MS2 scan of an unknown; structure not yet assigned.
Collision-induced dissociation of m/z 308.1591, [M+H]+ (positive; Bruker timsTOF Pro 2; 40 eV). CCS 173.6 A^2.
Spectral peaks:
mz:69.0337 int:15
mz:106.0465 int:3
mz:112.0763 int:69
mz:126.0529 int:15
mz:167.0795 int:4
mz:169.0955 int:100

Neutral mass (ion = [M+H]+): 308.1591 - 1.0073 = 307.1518 Da.
Even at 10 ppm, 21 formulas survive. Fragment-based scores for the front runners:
C13H20F3N3O2 +3.5 ppm, 100%
C11H17N9O2 +4.2 ppm, 100%
C10H21N5O6 +8.6 ppm, 100%
Both C13H20F3N3O2 and C11H17N9O2 account for the product ions equally. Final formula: C13H20F3N3O2 (+3.5 ppm, RDBE 4).
What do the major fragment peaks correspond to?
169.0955 C6H12F3N2+, loss of C7H9NO2
167.0795 C6H10F3N2+, loss of C7H11NO2
126.0529 C4H7F3N+, loss of C9H14N2O2
112.0763 C6H10NO+, loss of C7H11F3N2O
69.0337 C4H5O+, loss of C9H16F3N3O
Record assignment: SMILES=CC1CC(=O)NC(C(=O)N2CCN(CC(F)(F)F)CC2)C1; formula=C13H20F3N3O2
